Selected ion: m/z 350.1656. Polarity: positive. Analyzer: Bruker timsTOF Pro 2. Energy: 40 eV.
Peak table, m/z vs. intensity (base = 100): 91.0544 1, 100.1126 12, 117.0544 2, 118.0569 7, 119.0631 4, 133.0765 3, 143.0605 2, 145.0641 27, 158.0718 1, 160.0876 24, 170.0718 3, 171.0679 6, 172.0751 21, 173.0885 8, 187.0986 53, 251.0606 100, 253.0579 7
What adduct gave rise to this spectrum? [M+H]+
So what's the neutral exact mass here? 349.1572
Q: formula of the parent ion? C16H24N5O2S+
Identify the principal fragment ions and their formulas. 251.0606 C10H11N4O2S+, 187.0986 C10H11N4+, 160.0876 C9H10N3+, 118.0569 C4H10N2S+, 100.1126 C6H14N+
Assignment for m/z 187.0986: C10H11N4+
For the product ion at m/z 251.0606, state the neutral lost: C6H13N
Deduce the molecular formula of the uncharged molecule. C16H23N5O2S
RDBE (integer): 8
Which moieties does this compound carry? sulfonamide; benzene ring
Deduced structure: CC(NS(=O)(=O)N1CCCCCC1)c1ccc(-n2cncn2)cc1
Give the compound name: N-{1-[4-(1H-1,2,4-triazol-1-yl)phenyl]ethyl}azepane-1-sulfonamide
